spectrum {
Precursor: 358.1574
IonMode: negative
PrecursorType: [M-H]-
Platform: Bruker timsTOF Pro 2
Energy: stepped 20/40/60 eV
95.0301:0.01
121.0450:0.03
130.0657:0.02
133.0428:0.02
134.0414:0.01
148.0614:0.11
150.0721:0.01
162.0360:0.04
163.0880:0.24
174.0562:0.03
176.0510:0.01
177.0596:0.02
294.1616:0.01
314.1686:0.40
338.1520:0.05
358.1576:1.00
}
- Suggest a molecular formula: C19H22FN3O3
- Putative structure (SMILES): Cc1nn(C)c(C)c1C(C)C(=O)N1CCc2c(F)ccc(C(=O)O)c2C1
- What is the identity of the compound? 5-fluoro-2-[2-(1,3,5-trimethyl-1H-pyrazol-4-yl)propanoyl]-1,2,3,4-tetrahydroisoquinoline-8-carboxylic acid
